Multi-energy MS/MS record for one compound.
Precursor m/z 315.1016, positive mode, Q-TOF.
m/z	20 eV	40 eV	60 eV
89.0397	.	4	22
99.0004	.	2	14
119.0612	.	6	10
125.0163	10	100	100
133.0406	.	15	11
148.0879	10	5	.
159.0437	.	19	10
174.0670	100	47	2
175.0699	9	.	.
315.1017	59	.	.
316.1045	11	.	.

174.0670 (C9H8N3O+) rules the low-energy spectrum, and 125.0163 (C7H6Cl+) rules the high-energy one.
1. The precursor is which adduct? [M+H]+
2. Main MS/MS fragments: 174.0670 C9H8N3O+; 125.0163 C7H6Cl+; 89.0397 C7H5+
3. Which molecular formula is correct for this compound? C16H15ClN4O
4. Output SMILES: Cn1cc(-c2c[nH]cc2C(=O)NCc2ccc(Cl)cc2)cn1
